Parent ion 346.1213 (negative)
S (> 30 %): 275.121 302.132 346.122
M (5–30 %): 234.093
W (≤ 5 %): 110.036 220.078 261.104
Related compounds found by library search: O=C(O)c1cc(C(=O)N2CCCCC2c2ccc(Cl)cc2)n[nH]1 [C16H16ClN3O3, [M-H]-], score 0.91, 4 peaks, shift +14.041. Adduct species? [M-H]-. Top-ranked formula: C17H18FN3O4. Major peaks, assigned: 302.132 C16H17FN3O2-, 234.093 C13H13FNO2-, 110.036 C4H4N3O-. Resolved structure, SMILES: COc1c(F)cccc1CC1CCCN1C(=O)c1cc(C(=O)O)[nH]n1. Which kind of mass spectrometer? Bruker timsTOF Pro 2. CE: stepped 20/40/60 eV. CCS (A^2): 181.2.
